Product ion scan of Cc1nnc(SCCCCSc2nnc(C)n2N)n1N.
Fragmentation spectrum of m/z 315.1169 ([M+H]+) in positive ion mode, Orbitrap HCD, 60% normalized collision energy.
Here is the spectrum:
abundant: [55.0538 [C4H7+] / 69.0443 / 131.0380 [C3H7N4S+] / 143.0383 [C4H7N4S+] / 185.0848 [C7H13N4S+]]
